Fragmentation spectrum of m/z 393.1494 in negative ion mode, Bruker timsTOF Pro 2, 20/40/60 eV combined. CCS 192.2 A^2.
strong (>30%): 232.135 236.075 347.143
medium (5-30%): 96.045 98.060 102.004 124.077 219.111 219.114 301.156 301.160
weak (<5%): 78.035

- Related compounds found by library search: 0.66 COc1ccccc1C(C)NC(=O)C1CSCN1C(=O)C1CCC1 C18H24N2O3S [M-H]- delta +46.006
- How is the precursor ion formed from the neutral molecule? [M+HCOO]-
- MolecularFormula: C18H24N2O3S
- Mass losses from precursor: CH2O2 (formic acid from the adduct) to 347.143
- Structure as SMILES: COc1ccc(CCNC(=O)C2CSCN2C(=O)C2CCC2)cc1
- Identify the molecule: 3-cyclobutanecarbonyl-N-[2-(4-methoxyphenyl)ethyl]-1,3-thiazolidine-4-carboxamide
